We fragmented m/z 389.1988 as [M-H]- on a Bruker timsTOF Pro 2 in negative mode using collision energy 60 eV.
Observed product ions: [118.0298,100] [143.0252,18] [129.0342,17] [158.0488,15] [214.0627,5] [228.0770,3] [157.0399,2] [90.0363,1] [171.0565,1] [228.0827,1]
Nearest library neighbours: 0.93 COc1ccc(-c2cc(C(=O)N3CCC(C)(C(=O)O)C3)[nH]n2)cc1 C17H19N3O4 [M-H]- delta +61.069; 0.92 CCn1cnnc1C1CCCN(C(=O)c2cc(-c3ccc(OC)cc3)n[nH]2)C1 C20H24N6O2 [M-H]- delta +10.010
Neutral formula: C23H26N4O2
Precursor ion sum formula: C23H25N4O2-
Main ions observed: 214.0627 C11H8N3O2-, 158.0488 C9H6N2O-, 129.0342 C9H5O-
Structure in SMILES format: COc1ccc(-c2cc(C(=O)N3CCN(C)CC3Cc3ccccc3)[nH]n2)cc1
